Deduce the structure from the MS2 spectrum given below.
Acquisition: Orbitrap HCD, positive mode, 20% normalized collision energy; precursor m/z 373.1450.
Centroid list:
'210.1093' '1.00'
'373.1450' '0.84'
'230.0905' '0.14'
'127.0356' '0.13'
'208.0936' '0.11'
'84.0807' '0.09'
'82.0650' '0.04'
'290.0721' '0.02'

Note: [M+H]+ assumed; M = 373.1450 - 1.0073 = 372.1377 Da.
Of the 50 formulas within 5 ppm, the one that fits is C17H17F5N4 (+1.0 ppm, RDBE 9).
Fragment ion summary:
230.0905 C10H11F3N3+, loss of C7H7F2N
210.1093 C12H14F2N+, loss of C5H4F3N3
208.0936 C12H12F2N+, loss of C5H6F3N3
127.0356 C7H5F2+, loss of C10H13F3N4
84.0807 C5H10N+, loss of C12H8F5N3; tetrahydropyridinium (piperidine type)
Here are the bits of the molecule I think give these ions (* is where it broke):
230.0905 *CCC(CC*)Nc1ccc(C(F)(F)F)nn1
210.1093 *C1CCN(Cc2ccc(F)c(F)c2)CC1
208.0936 *C1CCN(Cc2ccc(F)c(F)c2)CC1
127.0356 *Cc1ccc(F)c(F)c1
Class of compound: Organoheterocyclic compounds > Piperidines > Benzylpiperidines
Record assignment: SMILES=Fc1ccc(CN2CCC(Nc3ccc(C(F)(F)F)nn3)CC2)cc1F; formula=C17H17F5N4
